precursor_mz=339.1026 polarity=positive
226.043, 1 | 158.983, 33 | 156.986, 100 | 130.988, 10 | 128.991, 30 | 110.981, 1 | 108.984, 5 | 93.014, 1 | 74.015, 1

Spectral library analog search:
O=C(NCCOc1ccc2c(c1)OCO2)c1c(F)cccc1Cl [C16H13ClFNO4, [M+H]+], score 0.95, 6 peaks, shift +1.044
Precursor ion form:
[M+H]+
Formulas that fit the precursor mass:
C14H23ClO5S (-0.4 ppm), C15H16ClFN4O2 (+2.2 ppm), C14H19N4O2PS (-3.9 ppm), C12H20ClFN4O2S (-7.8 ppm), C13H18N6OS2 (-9.0 ppm); 92 CHNOPSFCl formulas within 10 ppm
What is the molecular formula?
C15H16ClFN4O2
Identify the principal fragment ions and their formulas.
156.986 C7H3ClFO+, 128.991 C6H3ClF+, 108.984 C6H2Cl+
Which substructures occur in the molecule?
amide, tertiary amine, benzene ring, piperazine, aryl fluoride, aryl chloride
Proposed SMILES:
C(c1noc(C)n1)N1CCN(C(=O)c2c(F)cccc2Cl)CC1
Instrument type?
Bruker timsTOF Pro 2
CE:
60 eV
Collision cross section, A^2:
178.0
